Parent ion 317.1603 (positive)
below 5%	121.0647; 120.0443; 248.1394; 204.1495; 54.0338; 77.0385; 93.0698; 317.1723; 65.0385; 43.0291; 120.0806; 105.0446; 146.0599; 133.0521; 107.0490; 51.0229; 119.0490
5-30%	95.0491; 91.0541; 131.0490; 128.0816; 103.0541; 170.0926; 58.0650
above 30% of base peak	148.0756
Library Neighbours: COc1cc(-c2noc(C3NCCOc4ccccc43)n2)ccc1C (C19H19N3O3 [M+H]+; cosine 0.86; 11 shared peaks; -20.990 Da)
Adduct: [M+H]+
Formula: C16H20N4O3
Smiles: CC(=O)NC(C)(C)c1noc(C2NCCOc3ccccc32)n1
Instrument: Orbitrap ID-X, MSn scans merged into one pseudo-MS2
Collision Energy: NCE 20/30/40/60 merged
